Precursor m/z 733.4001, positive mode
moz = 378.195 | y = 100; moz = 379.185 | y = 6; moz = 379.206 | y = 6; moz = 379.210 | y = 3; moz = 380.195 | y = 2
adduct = [2M+Na]+
neutral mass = 355.2060
formula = C21H26FN3O
instrument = Bruker timsTOF Pro 2
collision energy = 20 eV
ccs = 272.9
